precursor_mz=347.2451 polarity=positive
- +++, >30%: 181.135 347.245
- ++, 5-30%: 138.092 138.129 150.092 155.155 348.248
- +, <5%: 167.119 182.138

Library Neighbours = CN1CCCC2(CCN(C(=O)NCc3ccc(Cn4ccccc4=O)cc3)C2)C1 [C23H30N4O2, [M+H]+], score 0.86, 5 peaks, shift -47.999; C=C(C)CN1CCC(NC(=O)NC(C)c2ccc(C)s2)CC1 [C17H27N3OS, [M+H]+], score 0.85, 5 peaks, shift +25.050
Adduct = [M+H]+
Formula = C19H30N4O2
Precursor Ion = C19H31N4O2+
Smiles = C=C(C)CN1CCC(NC(=O)NCc2c(C)cc(C)nc2OC)CC1
Instrument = Bruker timsTOF Pro 2
Collision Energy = 20 eV
Ccs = 186.7
